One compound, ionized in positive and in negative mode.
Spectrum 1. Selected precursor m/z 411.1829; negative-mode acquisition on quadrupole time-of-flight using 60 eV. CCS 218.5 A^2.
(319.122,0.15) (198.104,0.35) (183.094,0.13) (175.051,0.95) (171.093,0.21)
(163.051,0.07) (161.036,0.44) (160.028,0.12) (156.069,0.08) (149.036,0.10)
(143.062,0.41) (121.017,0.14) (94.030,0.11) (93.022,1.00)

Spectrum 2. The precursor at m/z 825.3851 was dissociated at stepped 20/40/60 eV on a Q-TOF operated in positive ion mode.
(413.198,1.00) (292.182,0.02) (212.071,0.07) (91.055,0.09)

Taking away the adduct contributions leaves 412.1902 from 411.1829 as [M-H]-, 412.1889 from 825.3851 as [2M+H]+.
1. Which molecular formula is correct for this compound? C25H24N4O2
2. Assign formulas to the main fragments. from the [2M+H]+ precursor, 413.198 C25H25N4O2+; 212.071 C13H10NO2+; 91.055 C7H7+
3. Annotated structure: O=C(c1ccc(OCc2ccccc2)nc1)N1CCC(c2nc3ccccc3[nH]2)CC1
